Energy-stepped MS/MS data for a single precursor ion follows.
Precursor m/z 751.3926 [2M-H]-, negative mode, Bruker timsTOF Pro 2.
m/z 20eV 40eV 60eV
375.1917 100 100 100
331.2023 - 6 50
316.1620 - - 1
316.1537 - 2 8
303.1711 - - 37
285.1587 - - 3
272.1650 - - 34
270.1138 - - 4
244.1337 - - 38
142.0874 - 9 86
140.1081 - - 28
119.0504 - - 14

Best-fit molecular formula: C20H28N2O5
Structure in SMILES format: CCOc1ccccc1C(CC(=O)N1CCCC(C(=O)O)C1C)NC(C)=O
